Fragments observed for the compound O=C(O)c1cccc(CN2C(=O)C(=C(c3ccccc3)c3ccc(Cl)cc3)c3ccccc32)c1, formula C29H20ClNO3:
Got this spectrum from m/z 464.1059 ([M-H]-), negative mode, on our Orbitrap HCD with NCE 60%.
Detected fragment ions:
S 30-100%: 330.0677 [C21H13ClNO-]. M 5-30%: 192.0802; 199.0313; 328.0519 [C21H11ClNO-].
